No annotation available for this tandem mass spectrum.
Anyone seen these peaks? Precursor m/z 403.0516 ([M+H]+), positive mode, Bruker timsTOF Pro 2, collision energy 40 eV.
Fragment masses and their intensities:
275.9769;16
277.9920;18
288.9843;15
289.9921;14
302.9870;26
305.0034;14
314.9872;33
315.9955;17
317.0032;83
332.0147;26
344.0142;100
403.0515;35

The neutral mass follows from [M+H]+ as 403.0516 - 1.0073 = 402.0443 Da.
Elemental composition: C16H15BrN6O2, +0.8 ppm, RDBE 12.
Annotated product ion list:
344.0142 C14H11BrN5O+, loss of C2H5NO
332.0147 C13H11BrN5O+, loss of C3H5NO
314.9872 C13H8BrN4O+, loss of C3H8N2O
Substructure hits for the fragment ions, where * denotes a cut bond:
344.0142 *Cn1cc(Nc2cc(Oc3ccccc3Br)ncn2)cn1
332.0147 *n1cc(Nc2cc(Oc3ccccc3Br)ncn2)cn1
Answer: 2-(4-{[6-(2-bromophenoxy)pyrimidin-4-yl]amino}-1H-pyrazol-1-yl)-N-methylacetamide; C16H15BrN6O2; CNC(=O)Cn1cc(Nc2cc(Oc3ccccc3Br)ncn2)cn1
